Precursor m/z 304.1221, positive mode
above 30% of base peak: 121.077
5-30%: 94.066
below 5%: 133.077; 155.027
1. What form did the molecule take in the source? [M+H]+
2. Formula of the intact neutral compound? C16H18ClN3O
3. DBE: 9
4. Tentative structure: C(c1ccc(OC)c(Cl)c1)N1CCc2nccc(N)c2C1
5. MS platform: Bruker timsTOF Pro 2
6. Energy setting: 40 eV
7. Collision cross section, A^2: 176.3
